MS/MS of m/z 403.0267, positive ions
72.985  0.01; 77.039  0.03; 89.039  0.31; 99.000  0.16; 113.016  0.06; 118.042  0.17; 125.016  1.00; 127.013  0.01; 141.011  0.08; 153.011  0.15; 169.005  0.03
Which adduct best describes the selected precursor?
[M+H]+
Which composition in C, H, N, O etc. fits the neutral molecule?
C17H11ClN4O4S
Proposed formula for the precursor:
C17H12ClN4O4S+
Structure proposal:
N#Cc1cccc(-c2nnc(NS(=O)(=O)c3cc(Cl)cc4c3OCC4)o2)c1
State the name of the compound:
5-chloro-N-[5-(3-cyanophenyl)-1,3,4-oxadiazol-2-yl]-2,3-dihydro-1-benzofuran-7-sulfonamide
Instrument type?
Bruker timsTOF Pro 2
Energy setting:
60 eV
CCS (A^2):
196.2
